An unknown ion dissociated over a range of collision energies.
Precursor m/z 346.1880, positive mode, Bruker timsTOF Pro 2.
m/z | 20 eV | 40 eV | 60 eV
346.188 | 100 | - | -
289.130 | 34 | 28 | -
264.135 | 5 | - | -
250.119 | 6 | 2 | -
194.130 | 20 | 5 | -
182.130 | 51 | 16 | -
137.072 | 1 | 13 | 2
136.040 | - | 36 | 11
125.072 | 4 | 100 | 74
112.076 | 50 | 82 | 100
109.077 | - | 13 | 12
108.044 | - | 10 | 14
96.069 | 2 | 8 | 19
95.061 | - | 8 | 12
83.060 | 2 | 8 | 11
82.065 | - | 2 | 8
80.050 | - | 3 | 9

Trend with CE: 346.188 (C17H24N5O3+) dominant early, 112.076 (C6H10NO+) dominant late.
Adduct: [M+H]+
Fragments: 289.130 C14H17N4O3+, 194.130 C10H16N3O+, 182.130 C9H16N3O+, 137.072 C7H9N2O+, 136.040 C7H6NO2+, 125.072 C6H9N2O+, 112.076 C6H10NO+, 109.077 C6H9N2+
Formula: C17H23N5O3
Smiles: CN1CCOC(CNC(=O)c2ncoc2C2CC2)C1c1cncn1C
